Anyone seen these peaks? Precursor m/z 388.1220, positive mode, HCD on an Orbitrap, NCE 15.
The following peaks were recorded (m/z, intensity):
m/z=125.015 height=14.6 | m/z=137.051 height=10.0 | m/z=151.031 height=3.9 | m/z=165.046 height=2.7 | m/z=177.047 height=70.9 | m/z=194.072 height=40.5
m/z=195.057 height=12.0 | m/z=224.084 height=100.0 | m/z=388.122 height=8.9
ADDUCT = [M+H]+
FORMULA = C20H19ClFN3O2
FRAGMENTS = 224.084 C12H15ClNO+, 195.057 C11H12ClO+, 194.072 C9H9FN3O+, 177.047 C11H10Cl+, 151.031 C9H8Cl+, 137.051 C7H6FN2+, 125.015 C7H6Cl+
SMILES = c1cc(-c2noc(CNC3(Cc4ccc(Cl)cc4)CCOC3)n2)ccc1F
